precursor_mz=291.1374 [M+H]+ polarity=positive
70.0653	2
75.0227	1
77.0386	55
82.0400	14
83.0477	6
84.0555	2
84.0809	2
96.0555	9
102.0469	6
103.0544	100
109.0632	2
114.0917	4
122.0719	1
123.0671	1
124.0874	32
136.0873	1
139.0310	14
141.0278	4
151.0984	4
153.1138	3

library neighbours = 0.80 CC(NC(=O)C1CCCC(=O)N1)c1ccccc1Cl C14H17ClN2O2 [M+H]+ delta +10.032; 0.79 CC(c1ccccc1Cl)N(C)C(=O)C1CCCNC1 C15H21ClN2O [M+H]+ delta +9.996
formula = C15H19ClN4
diagnostic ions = 84.0809 = tetrahydropyridinium (piperidine type); 77.0386 = phenyl
rdbe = 8
groups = tertiary amine; benzene ring; piperidine; aryl chloride
smiles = CC(c1ccc(Cl)cc1)N1CCCC(c2nnc[nH]2)C1
instrument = Bruker timsTOF Pro 2
collision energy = 60 eV
ccs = 169.8
